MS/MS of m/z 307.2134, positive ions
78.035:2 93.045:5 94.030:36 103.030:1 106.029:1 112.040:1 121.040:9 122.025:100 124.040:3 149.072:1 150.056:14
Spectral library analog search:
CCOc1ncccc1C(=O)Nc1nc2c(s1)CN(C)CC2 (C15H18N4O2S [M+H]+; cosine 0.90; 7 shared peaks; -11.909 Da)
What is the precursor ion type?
[M+H]+
Top-ranked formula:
C16H26N4O2
Fragment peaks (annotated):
150.056 C8H8NO2+; 122.025 C6H4NO2+; 121.040 C6H5N2O+; 94.030 C5H4NO+; 93.045 C5H5N2+
Structure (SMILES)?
C1CN(C(C)CNC(=O)c2cccnc2OCC)CCN1C
Compound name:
2-ethoxy-N-[2-(4-methylpiperazin-1-yl)propyl]pyridine-3-carboxamide
Instrument:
Bruker timsTOF Pro 2
Which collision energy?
60 eV
CCS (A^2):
175.1
